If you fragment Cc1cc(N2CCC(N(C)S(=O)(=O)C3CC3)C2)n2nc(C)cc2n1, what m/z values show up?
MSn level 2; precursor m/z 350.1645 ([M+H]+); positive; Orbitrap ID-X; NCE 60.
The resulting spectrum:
70.0649:4[C4H8N+] 82.0649:15[C5H8N+] 83.0727:6[C5H9N+] 122.0711:5 147.0789:11[C8H9N3+] 148.0867:8[C8H10N3+] 149.1073:4 161.0819:3[C8H9N4+] 161.0948:4 163.0976:5[C8H11N4+] 174.1025:3[C10H12N3+] 175.0977:100[C9H11N4+] 176.1056:13[C9H12N4+] 187.0975:2[C10H11N4+] 189.1134:10[C10H13N4+] 201.1134:5[C11H13N4+] 203.1292:5[C11H15N4+] 215.1287:3[C12H15N4+] 230.1401:12[C12H16N5+] 244.1558:9[C13H18N5+]
